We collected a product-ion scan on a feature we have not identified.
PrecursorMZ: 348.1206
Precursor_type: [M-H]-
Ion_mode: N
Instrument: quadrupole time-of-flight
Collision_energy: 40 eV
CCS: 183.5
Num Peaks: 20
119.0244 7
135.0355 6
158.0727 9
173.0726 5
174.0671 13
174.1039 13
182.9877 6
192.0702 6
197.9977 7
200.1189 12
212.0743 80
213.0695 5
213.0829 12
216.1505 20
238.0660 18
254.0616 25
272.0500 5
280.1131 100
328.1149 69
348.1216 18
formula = C14H21F2N3O3S
smiles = CC(C)(C)NS(=O)(=O)c1ccc(NC(=O)C(C)(C)C(F)F)nc1
